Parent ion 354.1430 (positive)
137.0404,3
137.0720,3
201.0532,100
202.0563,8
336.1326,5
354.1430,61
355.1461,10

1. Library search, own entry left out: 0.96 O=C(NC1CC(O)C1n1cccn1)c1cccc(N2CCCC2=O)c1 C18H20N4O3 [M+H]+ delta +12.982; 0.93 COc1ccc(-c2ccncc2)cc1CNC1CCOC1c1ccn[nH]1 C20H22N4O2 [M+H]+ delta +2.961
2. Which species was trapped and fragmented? [M+H]+
3. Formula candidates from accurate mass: C17H18F3N3O2 (+1.7 ppm), C11H21ClFN7O3 (-6.0 ppm), C10H15F4N9O (+6.1 ppm), C15H26F2NO2PS (-9.3 ppm), C13H14F3N9 (+9.3 ppm); 70 CHNOPSFCl formulas within 10 ppm
4. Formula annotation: C17H18F3N3O2
5. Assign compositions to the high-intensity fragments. 336.1326 C17H17F3N3O+; 201.0532 C10H8F3O+
6. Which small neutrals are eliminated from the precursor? H2O (water) to 336.1326
7. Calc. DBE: 9
8. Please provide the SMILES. O=C(NC1CC(O)C1n1cccn1)c1ccccc1CCC(F)(F)F
9. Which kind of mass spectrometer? Bruker timsTOF Pro 2
10. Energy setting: 20 eV
11. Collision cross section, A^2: 173.6
